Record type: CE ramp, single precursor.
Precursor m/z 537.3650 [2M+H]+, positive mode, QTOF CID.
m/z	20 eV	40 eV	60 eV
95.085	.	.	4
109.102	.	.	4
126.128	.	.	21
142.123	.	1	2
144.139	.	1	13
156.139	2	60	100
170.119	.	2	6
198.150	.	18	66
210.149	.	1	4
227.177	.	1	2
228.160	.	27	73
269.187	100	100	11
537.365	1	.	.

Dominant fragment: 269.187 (C14H25N2O3+) at low energy, 156.139 (C9H18NO+) at high energy.
Annotate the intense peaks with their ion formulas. 269.187 C14H25N2O3+; 198.150 C11H20NO2+; 156.139 C9H18NO+; 144.139 C8H18NO+; 126.128 C8H16N+
Formula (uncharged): C14H24N2O3
Molecular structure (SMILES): C(C)CC1(CO)CCN(C(=O)C2CN(C(C)=O)C2)C1
